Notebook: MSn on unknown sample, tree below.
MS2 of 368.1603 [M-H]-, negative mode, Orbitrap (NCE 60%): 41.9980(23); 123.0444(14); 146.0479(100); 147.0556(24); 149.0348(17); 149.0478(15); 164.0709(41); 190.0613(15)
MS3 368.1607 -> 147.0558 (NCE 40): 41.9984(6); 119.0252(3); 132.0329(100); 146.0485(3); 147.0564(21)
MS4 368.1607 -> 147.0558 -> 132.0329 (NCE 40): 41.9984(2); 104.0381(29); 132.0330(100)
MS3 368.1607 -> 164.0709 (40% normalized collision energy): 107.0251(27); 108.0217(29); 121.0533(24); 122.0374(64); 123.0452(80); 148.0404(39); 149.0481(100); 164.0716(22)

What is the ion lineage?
C20H22N3O4- -(C12H15NO3)-> C8H7N2O- -(CH3)-> C7H4N2O-
Q: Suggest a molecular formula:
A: C20H23N3O4
Q: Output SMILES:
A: COc1cc(C)c(C(C)NC(=O)c2ccc3[nH]c(=O)n(C)c3c2)cc1OC
Q: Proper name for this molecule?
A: N-[1-(4,5-dimethoxy-2-methylphenyl)ethyl]-3-methyl-2-oxo-2,3-dihydro-1H-1,3-benzodiazole-5-carboxamide
